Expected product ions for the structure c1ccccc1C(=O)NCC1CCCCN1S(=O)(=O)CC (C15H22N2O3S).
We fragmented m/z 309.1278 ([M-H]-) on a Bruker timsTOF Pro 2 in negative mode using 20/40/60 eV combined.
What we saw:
  309.1278 [34] <C15H21N2O3S->
  217.1349 [100] <C13H17N2O->
  188.0743 [5] <C8H14NO2S->
  120.0449 [8] <C7H6NO->
CCS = 170.3
